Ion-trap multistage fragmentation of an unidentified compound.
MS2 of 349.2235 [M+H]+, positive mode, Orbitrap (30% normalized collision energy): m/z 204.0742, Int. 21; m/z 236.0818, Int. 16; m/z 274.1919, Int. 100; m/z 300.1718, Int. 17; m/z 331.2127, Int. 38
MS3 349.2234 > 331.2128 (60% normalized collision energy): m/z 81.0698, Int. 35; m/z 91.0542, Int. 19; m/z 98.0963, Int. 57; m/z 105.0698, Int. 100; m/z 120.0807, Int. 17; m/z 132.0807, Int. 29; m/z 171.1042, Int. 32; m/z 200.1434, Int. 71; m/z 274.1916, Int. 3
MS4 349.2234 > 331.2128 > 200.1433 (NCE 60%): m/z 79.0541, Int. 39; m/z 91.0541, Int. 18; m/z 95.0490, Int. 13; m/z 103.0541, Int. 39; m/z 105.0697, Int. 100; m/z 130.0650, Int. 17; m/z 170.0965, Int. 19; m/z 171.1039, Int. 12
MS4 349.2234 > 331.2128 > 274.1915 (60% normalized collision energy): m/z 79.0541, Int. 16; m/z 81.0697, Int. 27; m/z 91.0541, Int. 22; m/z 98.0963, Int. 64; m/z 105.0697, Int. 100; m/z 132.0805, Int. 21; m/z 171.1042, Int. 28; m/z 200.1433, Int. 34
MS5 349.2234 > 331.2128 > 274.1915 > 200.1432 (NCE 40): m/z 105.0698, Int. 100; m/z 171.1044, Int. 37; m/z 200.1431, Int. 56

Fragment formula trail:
C18H29N4O3+ -(H2O)-> C18H27N4O2+ -(C4H9N3O2)-> C14H18N+
C18H29N4O3+ -(H2O)-> C18H27N4O2+ -(C2H3NO)-> C16H24N3O+ -(C2H6N2O)-> C14H18N+
formula: C18H28N4O3
smiles: N(CC1CCN(CC(O)c2ccccc2)CC1)C(=O)CNC(=O)NC
